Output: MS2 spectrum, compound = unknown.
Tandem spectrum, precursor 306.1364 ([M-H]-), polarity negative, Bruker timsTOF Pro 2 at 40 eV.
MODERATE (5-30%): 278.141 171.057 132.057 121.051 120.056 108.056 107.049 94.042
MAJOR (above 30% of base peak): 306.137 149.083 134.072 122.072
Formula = C17H17N5O
Smiles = O=C(c1ccc2ccccc2n1)N1CCC(c2nnc[nH]2)CC1
